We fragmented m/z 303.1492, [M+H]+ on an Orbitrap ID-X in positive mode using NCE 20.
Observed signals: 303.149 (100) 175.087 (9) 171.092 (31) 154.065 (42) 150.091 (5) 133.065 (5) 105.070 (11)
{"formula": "C20H18N2O", "smiles": "O=C(CCc1ccccc1)NN=Cc1cccc2ccccc12", "name": "N'-(1-naphthylmethylene)-3-phenylpropanohydrazide"}
